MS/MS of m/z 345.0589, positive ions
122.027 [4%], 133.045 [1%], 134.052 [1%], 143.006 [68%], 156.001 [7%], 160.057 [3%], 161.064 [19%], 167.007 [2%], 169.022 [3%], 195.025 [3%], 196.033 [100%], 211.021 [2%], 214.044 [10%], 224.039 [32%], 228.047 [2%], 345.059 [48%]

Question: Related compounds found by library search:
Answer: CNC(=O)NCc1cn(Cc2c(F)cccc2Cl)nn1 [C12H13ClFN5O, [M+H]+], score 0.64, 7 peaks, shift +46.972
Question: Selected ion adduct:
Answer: [M+H]+
Question: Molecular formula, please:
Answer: C13H14ClFN4O2S
Question: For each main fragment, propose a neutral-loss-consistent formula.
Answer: 224.039 C10H8ClFN3+; 143.006 C7H5ClF+; 122.027 C3H8NO2S+
Question: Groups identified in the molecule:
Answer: sulfonamide, benzene ring, aryl fluoride, aryl chloride
Question: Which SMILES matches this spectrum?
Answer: O=S(=O)(NCc1cn(Cc2ccc(Cl)c(F)c2)nn1)C1CC1
Question: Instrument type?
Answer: Bruker timsTOF Pro 2
Question: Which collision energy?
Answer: 20 eV
Question: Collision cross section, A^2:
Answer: 180.1
